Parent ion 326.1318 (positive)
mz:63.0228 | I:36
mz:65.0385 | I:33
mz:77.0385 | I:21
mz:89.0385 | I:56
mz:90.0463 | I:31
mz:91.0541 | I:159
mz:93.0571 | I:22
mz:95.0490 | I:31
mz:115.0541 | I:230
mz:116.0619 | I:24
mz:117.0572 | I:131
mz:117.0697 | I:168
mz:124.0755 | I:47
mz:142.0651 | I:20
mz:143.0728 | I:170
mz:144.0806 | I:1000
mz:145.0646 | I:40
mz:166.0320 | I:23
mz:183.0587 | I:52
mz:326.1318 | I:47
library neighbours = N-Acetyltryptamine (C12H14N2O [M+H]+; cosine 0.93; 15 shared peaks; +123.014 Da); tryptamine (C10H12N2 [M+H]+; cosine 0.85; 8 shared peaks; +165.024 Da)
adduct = [M+H]+
formula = C18H19N3OS
precursor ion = C18H20N3OS+
fragments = 144.0806 C10H10N+, 143.0728 C10H9N+, 117.0572 C8H7N+, 115.0541 C9H7+, 91.0541 C7H7+
groups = methoxy, aniline nitrogen, benzene ring, indole
smiles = COc1ccc(NC(=S)NCCc2c[nH]c3ccccc23)cc1
instrument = Orbitrap ID-X, MSn scans merged into one pseudo-MS2
collision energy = NCE 20/30/40/60 merged
